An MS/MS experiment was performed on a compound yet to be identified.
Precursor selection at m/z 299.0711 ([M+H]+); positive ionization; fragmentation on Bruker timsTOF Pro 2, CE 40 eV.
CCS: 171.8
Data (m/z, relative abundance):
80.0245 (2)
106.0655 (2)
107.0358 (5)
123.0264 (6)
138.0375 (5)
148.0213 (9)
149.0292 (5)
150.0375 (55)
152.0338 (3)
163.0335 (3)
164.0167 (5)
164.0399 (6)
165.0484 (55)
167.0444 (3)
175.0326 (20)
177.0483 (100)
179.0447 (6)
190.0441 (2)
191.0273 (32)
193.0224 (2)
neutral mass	298.0637
precursor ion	C13H11N6OS+
formula	C13H10N6OS
name	2-(3-cyano-1H-1,2,4-triazol-1-yl)-N-(6-methyl-1,3-benzothiazol-2-yl)acetamide
smiles	Cc1ccc2nc(NC(=O)Cn3cnc(C#N)n3)sc2c1
